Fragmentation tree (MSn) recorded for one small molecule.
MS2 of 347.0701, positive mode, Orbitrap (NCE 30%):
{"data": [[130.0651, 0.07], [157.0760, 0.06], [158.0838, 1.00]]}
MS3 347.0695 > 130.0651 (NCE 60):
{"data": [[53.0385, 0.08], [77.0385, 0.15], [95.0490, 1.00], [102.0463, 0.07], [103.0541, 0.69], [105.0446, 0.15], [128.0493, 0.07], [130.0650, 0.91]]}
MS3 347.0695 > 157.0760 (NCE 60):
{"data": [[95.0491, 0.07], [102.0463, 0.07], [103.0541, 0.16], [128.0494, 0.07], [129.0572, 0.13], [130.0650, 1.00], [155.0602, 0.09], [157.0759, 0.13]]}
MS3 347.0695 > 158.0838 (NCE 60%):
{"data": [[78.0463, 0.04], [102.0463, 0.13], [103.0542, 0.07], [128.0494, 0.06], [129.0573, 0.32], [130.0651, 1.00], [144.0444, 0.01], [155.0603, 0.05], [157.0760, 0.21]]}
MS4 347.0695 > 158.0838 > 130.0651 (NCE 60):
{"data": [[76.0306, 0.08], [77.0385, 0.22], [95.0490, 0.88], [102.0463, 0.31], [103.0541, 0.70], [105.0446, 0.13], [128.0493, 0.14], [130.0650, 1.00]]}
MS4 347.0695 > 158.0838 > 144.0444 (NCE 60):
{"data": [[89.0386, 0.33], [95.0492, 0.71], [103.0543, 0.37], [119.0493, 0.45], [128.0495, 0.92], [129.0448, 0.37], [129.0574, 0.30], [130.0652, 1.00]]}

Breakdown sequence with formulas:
C16H15N2O5S+ -(C7H7NO5S)-> C9H8N+
C16H15N2O5S+ -(C6H6O5S)-> C10H9N2+
C16H15N2O5S+ -(C6H5O5S)-> C10H10N2+ -(CH2N)-> C9H8N+
{"adduct": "[M+H]+", "formula": "C16H14N2O5S", "smiles": "Cc1oc(C(=O)O)cc1S(=O)(=O)N(C)c1cccc2cccnc12"}
